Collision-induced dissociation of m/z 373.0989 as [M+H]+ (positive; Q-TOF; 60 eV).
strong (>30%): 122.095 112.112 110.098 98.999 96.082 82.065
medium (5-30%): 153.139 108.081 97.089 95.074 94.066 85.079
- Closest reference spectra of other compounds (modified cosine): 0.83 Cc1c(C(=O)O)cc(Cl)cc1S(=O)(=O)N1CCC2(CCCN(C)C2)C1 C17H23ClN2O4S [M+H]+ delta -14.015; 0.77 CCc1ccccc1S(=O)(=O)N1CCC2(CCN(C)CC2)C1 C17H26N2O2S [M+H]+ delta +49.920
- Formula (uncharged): C16H21ClN2O4S
- Formula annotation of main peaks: 112.112 C7H14N+, 110.098 C7H12N+, 96.082 C6H10N+
- Functional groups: carboxylic acid; tertiary amine; sulfonamide; benzene ring; piperidine; pyrrolidine; aryl chloride
- SMILES: O=S(=O)(c1ccc(C(=O)O)cc1Cl)N1CCC2(CCCN(C)C2)C1
- Can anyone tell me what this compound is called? 3-chloro-4-({7-methyl-2,7-diazaspiro[4.5]decan-2-yl}sulfonyl)benzoic acid
